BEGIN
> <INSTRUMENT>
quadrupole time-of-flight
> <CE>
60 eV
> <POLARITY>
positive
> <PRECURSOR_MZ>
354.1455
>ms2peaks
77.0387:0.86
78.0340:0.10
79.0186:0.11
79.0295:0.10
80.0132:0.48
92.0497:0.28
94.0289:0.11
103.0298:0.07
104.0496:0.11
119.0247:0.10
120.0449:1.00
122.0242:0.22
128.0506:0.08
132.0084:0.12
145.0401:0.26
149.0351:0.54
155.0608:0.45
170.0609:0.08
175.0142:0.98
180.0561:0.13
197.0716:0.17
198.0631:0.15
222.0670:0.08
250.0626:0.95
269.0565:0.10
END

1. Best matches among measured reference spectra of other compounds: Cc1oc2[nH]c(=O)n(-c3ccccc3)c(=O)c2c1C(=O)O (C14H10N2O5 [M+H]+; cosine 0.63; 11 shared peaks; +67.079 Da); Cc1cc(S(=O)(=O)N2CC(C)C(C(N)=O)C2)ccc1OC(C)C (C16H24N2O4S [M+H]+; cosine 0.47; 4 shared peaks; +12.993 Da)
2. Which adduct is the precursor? [M+H]+
3. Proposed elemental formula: C19H19N3O4
4. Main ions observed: 269.0565 C14H9N2O4+, 250.0626 C14H8N3O2+, 197.0716 C12H9N2O+, 175.0142 C8H3N2O3+, 149.0351 C7H5N2O2+, 92.0497 C6H6N+, 79.0186 C5H3O+, 77.0387 C6H5+
5. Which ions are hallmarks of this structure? 77.0387 = phenyl
6. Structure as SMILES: Cc1oc2[nH]c(=O)n(-c3ccccc3)c(=O)c2c1C(=O)NCC1CCC1
